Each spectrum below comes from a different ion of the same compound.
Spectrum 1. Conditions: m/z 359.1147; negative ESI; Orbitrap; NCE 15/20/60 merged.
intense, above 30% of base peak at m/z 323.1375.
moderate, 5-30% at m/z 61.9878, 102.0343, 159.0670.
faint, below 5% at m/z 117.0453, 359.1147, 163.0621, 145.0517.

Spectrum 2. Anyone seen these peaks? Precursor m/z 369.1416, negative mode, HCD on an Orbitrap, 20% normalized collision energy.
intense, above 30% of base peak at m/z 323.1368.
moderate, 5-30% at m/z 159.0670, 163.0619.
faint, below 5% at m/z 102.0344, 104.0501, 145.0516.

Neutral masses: 324.1453 from 359.1147 as [M+Cl]-; 324.1434 from 369.1416 as [M+HCOO]-.
1. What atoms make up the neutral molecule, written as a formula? C15H16N8O
2. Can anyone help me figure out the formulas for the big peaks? from the [M+HCOO]- precursor, 323.1368 C15H15N8O-; 163.0619 C7H7N4O-; 159.0670 C8H7N4-
3. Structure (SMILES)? n12ncnc1CCC(NC(=O)Cn1nnc(-c3ccccc3)n1)C2
